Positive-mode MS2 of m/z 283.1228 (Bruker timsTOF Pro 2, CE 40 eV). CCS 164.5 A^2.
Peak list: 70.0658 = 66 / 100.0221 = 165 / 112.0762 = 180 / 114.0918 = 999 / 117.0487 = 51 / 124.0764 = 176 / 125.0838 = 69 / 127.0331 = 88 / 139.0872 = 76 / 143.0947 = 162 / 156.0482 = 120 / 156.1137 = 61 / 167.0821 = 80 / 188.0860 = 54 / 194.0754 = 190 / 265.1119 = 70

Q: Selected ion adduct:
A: [M+H]+
Q: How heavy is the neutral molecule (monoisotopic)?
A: 282.1150
Q: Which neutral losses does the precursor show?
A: H2O (water) to 265.1119
Q: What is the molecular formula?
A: C12H18N4O2S
Q: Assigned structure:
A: O=C1C(Nc2nc(C3CC3)ns2)CCCN1CCO
